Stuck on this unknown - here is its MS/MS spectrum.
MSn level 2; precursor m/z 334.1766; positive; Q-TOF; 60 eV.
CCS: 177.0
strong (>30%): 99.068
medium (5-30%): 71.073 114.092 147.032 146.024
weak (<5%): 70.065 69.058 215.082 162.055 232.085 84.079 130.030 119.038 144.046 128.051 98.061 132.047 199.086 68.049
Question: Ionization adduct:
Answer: [M+H]+
Question: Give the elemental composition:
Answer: C17H23N3O4
Question: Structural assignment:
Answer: COc1cc(C#N)ccc1OCC(=O)N(C)CCN1CCOCC1
